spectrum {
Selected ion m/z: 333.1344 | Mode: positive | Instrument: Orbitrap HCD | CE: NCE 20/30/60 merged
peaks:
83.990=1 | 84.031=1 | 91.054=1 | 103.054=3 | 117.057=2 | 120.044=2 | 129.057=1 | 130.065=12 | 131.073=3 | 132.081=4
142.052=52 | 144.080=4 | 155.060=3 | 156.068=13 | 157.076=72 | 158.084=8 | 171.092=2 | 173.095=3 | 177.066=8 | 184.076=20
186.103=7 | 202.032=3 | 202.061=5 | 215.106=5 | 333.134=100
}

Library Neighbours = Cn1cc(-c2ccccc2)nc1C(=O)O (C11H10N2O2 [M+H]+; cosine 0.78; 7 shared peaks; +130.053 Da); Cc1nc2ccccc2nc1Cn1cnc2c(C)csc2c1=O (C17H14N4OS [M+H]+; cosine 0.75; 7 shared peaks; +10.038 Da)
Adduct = [M+H]+
Formula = C19H16N4O2
Precursor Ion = C19H17N4O2+
Diagnostic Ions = 130.065 = indolylmethyl (quinolinium)
Smiles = Cn1cc(C=NNC(=O)COc2ccccc2C#N)c2ccccc21
Name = 2-(2-cyanophenoxy)-N'-[(1-methyl-1H-indol-3-yl)methylene]acetohydrazide
